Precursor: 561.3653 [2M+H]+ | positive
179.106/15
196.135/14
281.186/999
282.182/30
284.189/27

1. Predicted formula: C15H24N2O3
2. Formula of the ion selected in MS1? C30H49N4O6+
3. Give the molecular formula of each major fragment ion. 281.186 C15H25N2O3+
4. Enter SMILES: COc1ccc(CC(C)NC(=O)C(C)(C)N)cc1OC
5. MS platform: Bruker timsTOF Pro 2
6. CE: 20 eV
7. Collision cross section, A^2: 230.2
